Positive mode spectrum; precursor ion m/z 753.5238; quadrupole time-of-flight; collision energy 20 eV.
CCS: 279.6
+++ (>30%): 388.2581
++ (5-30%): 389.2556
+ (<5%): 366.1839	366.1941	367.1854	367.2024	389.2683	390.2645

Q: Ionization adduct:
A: [2M+Na]+
Q: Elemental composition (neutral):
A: C20H35N3O3
